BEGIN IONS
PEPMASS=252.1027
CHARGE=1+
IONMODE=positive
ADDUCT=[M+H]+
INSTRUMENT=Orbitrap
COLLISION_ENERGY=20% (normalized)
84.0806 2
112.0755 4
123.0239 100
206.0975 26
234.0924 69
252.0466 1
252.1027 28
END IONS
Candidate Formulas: C13H14FNO3 (-1.4 ppm), C8H15ClFN5O (+2.0 ppm), C7H15FN5O2P (+2.7 ppm), C8H14F5NO2 (+3.8 ppm), C6H11F2N7O2 (+4.8 ppm); 10 CHNOPSFCl formulas within 5 ppm
Formula: C13H14FNO3
Smiles: O=C(O)C1CCCN(C(=O)c2ccccc2F)C1
